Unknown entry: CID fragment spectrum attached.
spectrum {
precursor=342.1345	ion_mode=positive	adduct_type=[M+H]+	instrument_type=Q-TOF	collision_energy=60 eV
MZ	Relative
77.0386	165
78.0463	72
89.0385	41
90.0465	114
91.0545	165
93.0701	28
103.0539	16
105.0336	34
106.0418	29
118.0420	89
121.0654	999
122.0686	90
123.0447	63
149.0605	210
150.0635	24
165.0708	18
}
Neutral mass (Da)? 341.1263
Which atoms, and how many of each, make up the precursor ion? C19H20NO5+
What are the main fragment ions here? 149.0605 C9H9O2+, 123.0447 C7H7O2+, 121.0654 C8H9O+, 118.0420 C8H6O+, 91.0545 C7H7+, 90.0465 C7H6+, 78.0463 C6H6+, 77.0386 C6H5+
Which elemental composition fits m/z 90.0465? C7H6+
What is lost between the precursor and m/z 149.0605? C10H11NO3
Characteristic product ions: 105.0336 = benzoyl, 91.0545 = benzyl/tropylium, 77.0386 = phenyl
Deduce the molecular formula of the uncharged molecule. C19H19NO5
What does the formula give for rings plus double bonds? 11
Groups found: ester; amide; methoxy; benzene ring
SMILES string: c12ccc(CC(=O)NCc3ccc(C(=O)OC)cc3)cc1OCCO2
